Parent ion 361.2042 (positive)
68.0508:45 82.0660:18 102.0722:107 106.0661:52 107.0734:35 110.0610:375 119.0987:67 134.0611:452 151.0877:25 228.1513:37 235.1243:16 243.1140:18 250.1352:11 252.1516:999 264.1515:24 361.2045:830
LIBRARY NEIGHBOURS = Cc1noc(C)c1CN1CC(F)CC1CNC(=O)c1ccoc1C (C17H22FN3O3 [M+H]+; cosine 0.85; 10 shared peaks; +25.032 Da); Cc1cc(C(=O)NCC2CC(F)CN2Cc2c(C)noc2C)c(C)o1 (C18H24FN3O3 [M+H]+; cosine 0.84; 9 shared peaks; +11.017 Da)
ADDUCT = [M+H]+
NEUTRAL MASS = 360.1962
FORMULA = C19H25FN4O2
GROUPS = amide, tertiary amine, pyridine, pyrrolidine
SMILES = Cc1ccc(CC(=O)NCC2CC(F)CN2Cc2c(C)noc2C)cn1
INSTRUMENT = Bruker timsTOF Pro 2
COLLISION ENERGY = 20/40/60 eV combined
CCS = 176.8
